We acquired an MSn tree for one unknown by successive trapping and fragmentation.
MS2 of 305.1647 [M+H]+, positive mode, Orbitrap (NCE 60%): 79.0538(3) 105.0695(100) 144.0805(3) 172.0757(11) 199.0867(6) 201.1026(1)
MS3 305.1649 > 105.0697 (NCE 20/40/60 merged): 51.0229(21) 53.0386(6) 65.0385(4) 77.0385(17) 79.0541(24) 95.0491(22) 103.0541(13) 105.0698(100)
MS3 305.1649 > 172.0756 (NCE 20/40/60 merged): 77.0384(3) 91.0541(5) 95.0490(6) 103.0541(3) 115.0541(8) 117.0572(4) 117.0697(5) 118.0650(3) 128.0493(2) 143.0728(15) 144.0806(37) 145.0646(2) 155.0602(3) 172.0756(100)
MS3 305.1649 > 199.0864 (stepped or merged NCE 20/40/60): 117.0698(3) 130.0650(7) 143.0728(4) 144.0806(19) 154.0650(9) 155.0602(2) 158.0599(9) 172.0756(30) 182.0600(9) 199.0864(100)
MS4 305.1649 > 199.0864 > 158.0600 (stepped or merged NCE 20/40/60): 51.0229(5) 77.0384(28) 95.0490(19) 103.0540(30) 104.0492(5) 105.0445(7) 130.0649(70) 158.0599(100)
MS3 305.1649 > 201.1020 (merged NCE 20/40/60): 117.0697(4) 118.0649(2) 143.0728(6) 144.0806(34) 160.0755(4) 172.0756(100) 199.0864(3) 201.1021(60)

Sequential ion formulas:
C20H21N2O+ -(C12H12N2O)-> C8H9+
C20H21N2O+ -(C9H11N)-> C11H10NO+
C20H21N2O+ -(C8H10)-> C12H11N2O+ -(C2H3N)-> C10H8NO+
C20H21N2O+ -(C8H8)-> C12H13N2O+
{"formula": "C20H20N2O", "smiles": "c12c([nH]c3ccccc3c1=O)CCN(Cc1ccc(C)cc1)C2"}
